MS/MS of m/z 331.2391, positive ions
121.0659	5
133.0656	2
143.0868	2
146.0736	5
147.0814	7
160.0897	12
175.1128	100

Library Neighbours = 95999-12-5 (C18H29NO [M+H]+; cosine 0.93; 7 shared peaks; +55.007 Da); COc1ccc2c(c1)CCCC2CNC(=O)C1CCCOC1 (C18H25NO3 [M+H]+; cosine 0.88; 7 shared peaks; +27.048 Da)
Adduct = [M+H]+
Formula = C20H30N2O2
Smiles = COc1ccc2c(c1)CCCC2CNC1CCC(NC(C)=O)CC1
Instrument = Bruker timsTOF Pro 2
Collision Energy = 40 eV
